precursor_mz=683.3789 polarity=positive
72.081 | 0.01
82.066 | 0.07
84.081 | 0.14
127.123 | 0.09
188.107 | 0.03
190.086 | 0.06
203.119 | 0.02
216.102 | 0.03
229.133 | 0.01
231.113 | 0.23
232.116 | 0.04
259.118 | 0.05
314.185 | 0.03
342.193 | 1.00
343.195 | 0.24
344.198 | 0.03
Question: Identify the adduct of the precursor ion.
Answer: [2M+H]+
Question: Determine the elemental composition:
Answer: C18H23N5O2
Question: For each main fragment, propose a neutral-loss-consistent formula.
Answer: 342.193 C18H24N5O2+; 84.081 C5H10N+; 82.066 C5H8N+
Question: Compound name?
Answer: N-(3,4-dihydro-2H-1-benzopyran-6-yl)-5-methyl-1-(piperidin-4-yl)-1H-1,2,3-triazole-4-carboxamide
Question: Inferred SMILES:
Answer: Cc1c(C(=O)Nc2ccc3c(c2)CCCO3)nnn1C1CCNCC1
Question: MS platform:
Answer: Bruker timsTOF Pro 2
Question: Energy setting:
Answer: 20/40/60 eV combined
Question: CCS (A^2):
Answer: 283.9
